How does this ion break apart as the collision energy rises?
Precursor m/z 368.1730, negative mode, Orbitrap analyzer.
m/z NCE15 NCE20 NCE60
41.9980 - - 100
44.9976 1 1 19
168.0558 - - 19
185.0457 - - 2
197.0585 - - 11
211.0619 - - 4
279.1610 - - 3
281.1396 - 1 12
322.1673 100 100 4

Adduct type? [M+HCOO]-. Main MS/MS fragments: 322.1673 C18H20N5O-; 281.1396 C16H17N4O-; 168.0558 C10H6N3-. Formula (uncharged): C18H21N5O. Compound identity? N-(CYCLOHEXYLMETHYL)-4-(5-METHYL-1,3,4-OXADIAZOL-2-YL)PHTHALAZIN-1-AMINE. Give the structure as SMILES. Cc1nnc(-c2nnc(NCC3CCCCC3)c3ccccc23)o1.
